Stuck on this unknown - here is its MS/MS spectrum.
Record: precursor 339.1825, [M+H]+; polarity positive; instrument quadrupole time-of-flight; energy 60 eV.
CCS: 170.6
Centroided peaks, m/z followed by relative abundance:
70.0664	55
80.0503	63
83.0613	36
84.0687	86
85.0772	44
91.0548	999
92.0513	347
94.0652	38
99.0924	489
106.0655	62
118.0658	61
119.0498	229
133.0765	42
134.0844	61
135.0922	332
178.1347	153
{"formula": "C19H22N4O2", "smiles": "O=C(NC1COc2ccccc21)N1CCN(Cc2ccccn2)CC1", "name": "N-(2,3-dihydro-1-benzofuran-3-yl)-4-[(pyridin-2-yl)methyl]piperazine-1-carboxamide"}
